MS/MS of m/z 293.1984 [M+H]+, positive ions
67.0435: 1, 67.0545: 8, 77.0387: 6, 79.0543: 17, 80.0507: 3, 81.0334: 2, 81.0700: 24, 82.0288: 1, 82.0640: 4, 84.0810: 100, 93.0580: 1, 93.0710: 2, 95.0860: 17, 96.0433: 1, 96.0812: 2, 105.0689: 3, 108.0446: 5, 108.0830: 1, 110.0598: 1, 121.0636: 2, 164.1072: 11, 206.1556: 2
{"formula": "C15H24N4O2", "diagnostic_ions": "84.0810 = tetrahydropyridinium (piperidine type)", "groups": "amide, alcohol, piperidine", "smiles": "O=C(CC1CCCCC1O)N1CCCC(n2ccnn2)C1", "instrument": "Bruker timsTOF Pro 2", "collision_energy": "60 eV", "ccs": "164.5"}
